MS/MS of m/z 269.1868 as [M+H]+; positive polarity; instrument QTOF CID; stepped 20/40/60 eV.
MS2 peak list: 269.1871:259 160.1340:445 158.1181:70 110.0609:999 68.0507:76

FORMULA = C14H24N2O3
GROUPS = methoxy; tertiary amine; morpholine
SMILES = COCC1CN(Cc2c(C)noc2C)CC(C)(C)O1
